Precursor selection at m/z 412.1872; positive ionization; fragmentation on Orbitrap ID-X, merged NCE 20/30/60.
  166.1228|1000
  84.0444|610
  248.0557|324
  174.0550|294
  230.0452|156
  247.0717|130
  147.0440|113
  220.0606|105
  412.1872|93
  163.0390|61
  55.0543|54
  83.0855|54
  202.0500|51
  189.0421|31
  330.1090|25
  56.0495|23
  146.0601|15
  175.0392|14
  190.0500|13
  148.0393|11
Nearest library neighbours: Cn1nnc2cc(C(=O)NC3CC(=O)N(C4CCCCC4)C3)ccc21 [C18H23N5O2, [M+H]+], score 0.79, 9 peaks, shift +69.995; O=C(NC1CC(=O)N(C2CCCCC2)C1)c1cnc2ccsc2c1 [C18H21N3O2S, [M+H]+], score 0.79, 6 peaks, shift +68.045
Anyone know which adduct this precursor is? [M+H]+
State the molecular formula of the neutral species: C22H25N3O5
Peak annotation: 247.0717 C12H11N2O4+; 230.0452 C12H8NO4+; 174.0550 C10H8NO2+; 166.1228 C10H16NO+; 84.0444 C4H6NO+
What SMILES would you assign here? O=C(NC1CC(=O)N(C2CCCCC2)C1)c1ncoc1-c1ccc2c(c1)OCCO2
